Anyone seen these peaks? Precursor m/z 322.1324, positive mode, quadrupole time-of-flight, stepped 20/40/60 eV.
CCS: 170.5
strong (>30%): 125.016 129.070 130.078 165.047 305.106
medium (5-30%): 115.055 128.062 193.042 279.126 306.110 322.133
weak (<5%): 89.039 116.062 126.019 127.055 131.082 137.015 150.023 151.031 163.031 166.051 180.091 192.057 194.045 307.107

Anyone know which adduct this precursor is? [M+H]+. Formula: C16H20ClN3O2. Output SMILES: NC(=O)N1CCC(NC(=O)C2(Cc3ccccc3Cl)CC2)C1.
